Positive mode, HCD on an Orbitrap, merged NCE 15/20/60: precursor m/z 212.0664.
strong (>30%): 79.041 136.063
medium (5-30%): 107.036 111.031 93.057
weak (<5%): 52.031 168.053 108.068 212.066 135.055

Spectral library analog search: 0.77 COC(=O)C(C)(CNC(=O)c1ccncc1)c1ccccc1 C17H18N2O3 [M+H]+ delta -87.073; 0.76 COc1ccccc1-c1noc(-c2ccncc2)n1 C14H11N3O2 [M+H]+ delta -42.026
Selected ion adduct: [M+H]+
If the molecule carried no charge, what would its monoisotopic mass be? 211.0593
Formulas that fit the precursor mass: C6H11F2N3OS (+0.2 ppm), C8H9N3O4 (-0.9 ppm), C8H15ClFNS (-3.1 ppm)
Identify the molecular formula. C8H9N3O4
What's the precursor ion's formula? C8H10N3O4+
Main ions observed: 136.063 C7H8N2O+; 107.036 C6H5NO+; 79.041 C5H5N+
From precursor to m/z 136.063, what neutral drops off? CH2NO3
Functional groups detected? amide, nitro, pyridine
Which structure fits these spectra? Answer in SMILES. O=C(NCCO[N+](=O)[O-])c1cccnc1
Name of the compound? Nicorandil
